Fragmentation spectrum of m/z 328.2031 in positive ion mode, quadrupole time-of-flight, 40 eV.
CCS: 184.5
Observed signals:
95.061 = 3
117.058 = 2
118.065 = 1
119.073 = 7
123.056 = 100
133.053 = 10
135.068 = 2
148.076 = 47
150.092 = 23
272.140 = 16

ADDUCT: [M+H]+
NEUTRAL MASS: 327.1947
PRECURSOR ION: C19H26N3O2+
FRAGMENTS: 272.140 C15H18N3O2+, 150.092 C9H12NO+, 148.076 C9H10NO+, 133.053 C8H7NO+, 123.056 C6H7N2O+, 119.073 C8H9N+
NEUTRAL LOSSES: C4H8 (butene) to 272.140
FORMULA: C19H25N3O2
RDBE: 9
GROUPS: amide; methoxy; benzene ring; pyrazole
SMILES: COc1ccc2c(c1)CCN2C(=O)c1c(C)nn(C(C)(C)C)c1C
